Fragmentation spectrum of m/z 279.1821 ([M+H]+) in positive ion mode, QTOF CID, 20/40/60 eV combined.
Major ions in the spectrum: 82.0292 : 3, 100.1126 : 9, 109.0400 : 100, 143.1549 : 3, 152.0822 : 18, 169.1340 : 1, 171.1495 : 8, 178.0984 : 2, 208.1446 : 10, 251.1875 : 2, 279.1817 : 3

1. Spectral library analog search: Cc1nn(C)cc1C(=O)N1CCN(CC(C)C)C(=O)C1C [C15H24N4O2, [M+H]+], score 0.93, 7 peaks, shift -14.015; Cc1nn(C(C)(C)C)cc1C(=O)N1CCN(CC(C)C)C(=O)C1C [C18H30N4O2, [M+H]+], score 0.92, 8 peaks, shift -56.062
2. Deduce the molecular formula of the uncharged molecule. C14H22N4O2
3. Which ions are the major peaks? 208.1446 C11H18N3O+, 171.1495 C9H19N2O+, 152.0822 C7H10N3O+, 109.0400 C5H5N2O+, 100.1126 C6H14N+
4. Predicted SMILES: CC(C)CN1CCN(C(=O)c2cn[nH]c2C)C(C)C1=O
